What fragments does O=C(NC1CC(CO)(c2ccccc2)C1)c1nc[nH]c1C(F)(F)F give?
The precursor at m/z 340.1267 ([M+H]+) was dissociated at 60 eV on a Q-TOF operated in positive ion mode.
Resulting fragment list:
91.0547, 1.00 C7H7+ / 163.0117, 0.44 C5H2F3N2O+ / 128.0625, 0.24 / 143.0058, 0.17 / 77.0391, 0.14 C6H5+
165.0661, 0.12 / 115.9944, 0.10 / 109.0759, 0.10 / 137.0713, 0.10 / 135.0169, 0.10 C4H2F3N2+
115.0550, 0.09 / 105.0340, 0.06
